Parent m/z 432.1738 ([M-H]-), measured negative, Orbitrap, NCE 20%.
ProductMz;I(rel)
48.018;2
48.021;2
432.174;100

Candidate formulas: C16H35NO8S2 (+1.5 ppm), C25H27N3O2S (-3.1 ppm), C17H35Cl2FN3O2P (-4.0 ppm); 80 CHNOPSFCl formulas within 5 ppm
Chemical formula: C25H27N3O2S
Looking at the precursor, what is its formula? C25H26N3O2S-
Which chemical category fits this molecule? Diazinanes / Piperazines
Which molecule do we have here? Brexpiprazole
Structure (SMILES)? O=c1ccc2ccc(OCCCCN3CCN(c4cccc5sccc45)CC3)cc2[nH]1
